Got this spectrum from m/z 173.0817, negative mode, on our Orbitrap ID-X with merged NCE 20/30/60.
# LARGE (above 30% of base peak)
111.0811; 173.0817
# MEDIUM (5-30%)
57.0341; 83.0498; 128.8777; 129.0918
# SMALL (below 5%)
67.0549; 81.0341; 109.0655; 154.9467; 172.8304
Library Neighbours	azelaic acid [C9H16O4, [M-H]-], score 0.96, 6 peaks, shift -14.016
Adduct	[M-H]-
Candidate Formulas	C8H14O4 (-1.3 ppm)
Formula	C8H14O4
Fragments	129.0918 C7H13O2-, 111.0811 C7H11O-, 109.0655 C7H9O-, 83.0498 C5H7O-, 57.0341 C3H5O-
Rdbe	2
Class	Fatty Acyls / Fatty acids and conjugates
Np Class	Fatty acids / Fatty Acids and Conjugates
Name	Octanedioic acid
Smiles	OC(=O)CCCCCCC(=O)O
Reported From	Stellaria dichotoma, Rhodiola sacra, Trichosanthes tricuspidata and others
